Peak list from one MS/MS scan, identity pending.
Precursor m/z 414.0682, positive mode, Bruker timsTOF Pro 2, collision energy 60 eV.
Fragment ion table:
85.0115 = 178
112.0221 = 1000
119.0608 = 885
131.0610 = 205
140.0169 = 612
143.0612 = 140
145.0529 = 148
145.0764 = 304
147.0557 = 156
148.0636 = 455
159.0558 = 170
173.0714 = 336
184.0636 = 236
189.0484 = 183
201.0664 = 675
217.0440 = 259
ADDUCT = [M+H]+
PRECURSOR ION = C20H17ClN3O3S+
FORMULA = C20H16ClN3O3S
RDBE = 14
GROUPS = amide; lactam; benzene ring; thiazole; aryl chloride
SMILES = c1cccc2c1NC(=O)CN2C(=O)c1sc(COc2ccc(Cl)cc2)nc1C
